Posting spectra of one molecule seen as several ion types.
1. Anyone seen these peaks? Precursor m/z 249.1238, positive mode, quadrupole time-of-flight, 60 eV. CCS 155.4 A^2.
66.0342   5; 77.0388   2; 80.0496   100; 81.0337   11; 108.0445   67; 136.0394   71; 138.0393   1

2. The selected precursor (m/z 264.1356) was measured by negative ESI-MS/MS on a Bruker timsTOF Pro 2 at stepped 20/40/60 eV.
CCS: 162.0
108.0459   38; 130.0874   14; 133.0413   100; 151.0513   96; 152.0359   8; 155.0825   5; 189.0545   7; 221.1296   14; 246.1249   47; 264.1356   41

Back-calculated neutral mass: 265.1431 from 249.1238 as [M+H-NH3]+, 265.1429 from 264.1356 as [M-H]-.
1. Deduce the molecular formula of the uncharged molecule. C13H19N3O3
2. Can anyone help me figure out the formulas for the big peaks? from the [M+H-NH3]+ precursor, 136.0394 C7H6NO2+, 108.0445 C6H6NO+, 81.0337 C5H5O+, 80.0496 C5H6N+, 66.0342 C4H4N+
3. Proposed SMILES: CCCCN(CC(N)=O)C(=O)c1ccc(C)[nH]c1=O
